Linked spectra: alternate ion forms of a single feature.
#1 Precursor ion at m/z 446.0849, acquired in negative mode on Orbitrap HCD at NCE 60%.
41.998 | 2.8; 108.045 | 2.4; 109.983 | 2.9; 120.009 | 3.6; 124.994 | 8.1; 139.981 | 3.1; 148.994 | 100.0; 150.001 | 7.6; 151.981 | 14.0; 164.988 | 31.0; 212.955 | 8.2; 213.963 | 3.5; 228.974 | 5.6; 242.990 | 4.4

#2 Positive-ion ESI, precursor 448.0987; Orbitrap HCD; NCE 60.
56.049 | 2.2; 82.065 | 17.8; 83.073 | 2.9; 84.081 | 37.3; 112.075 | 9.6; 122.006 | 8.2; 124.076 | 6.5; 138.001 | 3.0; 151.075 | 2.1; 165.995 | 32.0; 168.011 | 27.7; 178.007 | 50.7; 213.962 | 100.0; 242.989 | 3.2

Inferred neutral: 447.0922 from 446.0849 as [M-H]-, 447.0914 from 448.0987 as [M+H]+
Candidate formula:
C20H21N3O5S2
Annotated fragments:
from the [M+H]+ precursor, 213.962 C7H4NO3S2+, 122.006 C6H4NS+, 112.075 C6H10NO+, 84.081 C5H10N+, 82.065 C5H8N+
Best-matching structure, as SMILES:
c1cc2[nH]c(=O)sc2cc1S(=O)(=O)N1CCC(C(=O)Nc2cccc(OC)c2)CC1
